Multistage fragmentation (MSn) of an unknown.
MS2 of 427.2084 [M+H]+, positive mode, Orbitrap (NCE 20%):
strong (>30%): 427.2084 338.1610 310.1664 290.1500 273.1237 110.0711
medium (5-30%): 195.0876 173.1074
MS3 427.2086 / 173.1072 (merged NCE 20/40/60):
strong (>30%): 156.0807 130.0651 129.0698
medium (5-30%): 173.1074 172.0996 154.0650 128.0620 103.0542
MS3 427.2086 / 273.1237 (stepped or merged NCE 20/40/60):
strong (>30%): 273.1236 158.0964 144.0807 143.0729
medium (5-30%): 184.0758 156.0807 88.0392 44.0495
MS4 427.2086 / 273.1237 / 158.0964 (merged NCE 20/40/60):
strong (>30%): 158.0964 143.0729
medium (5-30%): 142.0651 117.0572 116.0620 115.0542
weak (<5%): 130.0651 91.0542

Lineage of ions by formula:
C21H27N6O4+, minus C10H14N4O4 gives C11H13N2+
C21H27N6O4+, minus C6H10N4O gives C15H17N2O3+, minus C4H5NO3 gives C11H12N+
FORMULA: C21H26N6O4
SMILES: Cc1[nH]c2ccccc2c1CC(NC(=O)C(N)Cc1cnc[nH]1)C(=O)NC(C)C(=O)O
NAME: His-[D-2-ME-Trp]-Ala
